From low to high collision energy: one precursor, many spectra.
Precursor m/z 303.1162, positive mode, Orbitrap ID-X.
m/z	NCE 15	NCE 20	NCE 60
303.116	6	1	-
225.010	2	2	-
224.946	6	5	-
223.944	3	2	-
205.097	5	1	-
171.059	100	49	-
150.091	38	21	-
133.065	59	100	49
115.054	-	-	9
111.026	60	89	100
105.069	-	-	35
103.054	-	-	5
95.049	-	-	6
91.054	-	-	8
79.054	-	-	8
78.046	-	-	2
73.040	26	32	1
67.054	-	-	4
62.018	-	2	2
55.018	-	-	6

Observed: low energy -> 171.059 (C7H11N2OS+) base peak; high energy -> 111.026 (C6H7S+) base peak.
ADDUCT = [M+H]+
FRAGMENTS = 171.059 C7H11N2OS+; 150.091 C9H12NO+; 133.065 C9H9O+; 111.026 C6H7S+; 105.069 C8H9+; 73.040 C2H5N2O+
FORMULA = C16H18N2O2S
SMILES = Cc1ccc(CNC(=O)NC2c3ccccc3CC2O)s1
